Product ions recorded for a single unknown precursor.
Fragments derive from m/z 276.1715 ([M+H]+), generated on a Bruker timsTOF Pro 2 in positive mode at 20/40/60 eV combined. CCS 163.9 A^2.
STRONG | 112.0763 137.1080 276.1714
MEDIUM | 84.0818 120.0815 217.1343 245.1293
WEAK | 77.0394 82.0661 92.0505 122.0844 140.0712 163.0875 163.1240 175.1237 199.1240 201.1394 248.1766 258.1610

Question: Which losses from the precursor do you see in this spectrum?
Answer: CH5N (methylamine) to 245.1293
Question: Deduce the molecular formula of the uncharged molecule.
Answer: C15H21N3O2
Question: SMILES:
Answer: C1(C(=O)Nc2nc(C)ccc2CC)CCCC(=O)N1C
